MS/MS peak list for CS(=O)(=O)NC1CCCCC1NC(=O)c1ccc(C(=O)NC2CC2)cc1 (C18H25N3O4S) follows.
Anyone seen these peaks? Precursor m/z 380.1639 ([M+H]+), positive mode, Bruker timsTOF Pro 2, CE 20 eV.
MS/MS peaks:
m/e,RelativeIntensity
176.0756,2.1
188.0711,100.0
205.0968,3.9
285.1601,17.4
323.1065,70.2
325.1071,5.1
380.1643,70.2
CCS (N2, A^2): 198.1
